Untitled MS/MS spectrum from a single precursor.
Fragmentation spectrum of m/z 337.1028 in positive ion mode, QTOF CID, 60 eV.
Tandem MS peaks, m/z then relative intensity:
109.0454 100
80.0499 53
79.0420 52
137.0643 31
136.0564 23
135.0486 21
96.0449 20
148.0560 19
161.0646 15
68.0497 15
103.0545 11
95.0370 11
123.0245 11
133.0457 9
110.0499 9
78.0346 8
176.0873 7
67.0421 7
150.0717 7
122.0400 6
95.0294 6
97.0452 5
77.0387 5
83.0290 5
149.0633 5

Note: [M+H]+ assumed; M = 337.1028 - 1.0073 = 336.0955 Da.
Mass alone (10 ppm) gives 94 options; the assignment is C16H17FN2O3S, error +3.4 ppm, RDBE 9.
Proposed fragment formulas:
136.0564 C8H7FN+, loss of C8H11NO3S
109.0454 C7H6F+, loss of C9H12N2O3S; fluorobenzyl
96.0449 C5H6NO+, loss of C11H12FNO2S
80.0499 C5H6N+, loss of C11H12FNO3S
79.0420 C5H5N+, loss of C11H13FNO3S
The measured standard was 2-(4-fluorophenyl)-6-methyl-4-(pyridine-3-sulfonyl)morpholine (C16H17FN2O3S), SMILES C1(c2ccc(F)cc2)CN(S(=O)(=O)c2cccnc2)CC(C)O1.
